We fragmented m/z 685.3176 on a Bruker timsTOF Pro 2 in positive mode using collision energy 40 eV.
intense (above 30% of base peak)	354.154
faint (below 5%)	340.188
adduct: [2M+Na]+
neutral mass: 331.1644
formula: C16H21N5O3
fragments: 354.154 C16H21N5NaO3+
